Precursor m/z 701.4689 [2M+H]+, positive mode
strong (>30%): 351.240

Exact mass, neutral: 350.2318
Formula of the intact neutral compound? C18H30N4O3
MS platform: Bruker timsTOF Pro 2
Which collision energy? 20 eV
CCS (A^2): 280.6
